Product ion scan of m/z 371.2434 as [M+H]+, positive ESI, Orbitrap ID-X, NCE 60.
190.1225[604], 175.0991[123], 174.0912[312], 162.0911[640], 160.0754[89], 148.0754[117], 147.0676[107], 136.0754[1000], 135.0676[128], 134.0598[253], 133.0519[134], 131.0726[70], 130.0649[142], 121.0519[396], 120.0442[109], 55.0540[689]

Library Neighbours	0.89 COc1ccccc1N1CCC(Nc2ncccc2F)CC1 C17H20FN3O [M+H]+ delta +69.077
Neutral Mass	370.2369
Formula	C21H30N4O2
Groups	alcohol; methoxy; secondary amine; aniline nitrogen; benzene ring; piperidine; pyrazole
Smiles	C1(NC2CCN(c3ccccc3OC)CC2)CC(Cn2cccn2)CC1O
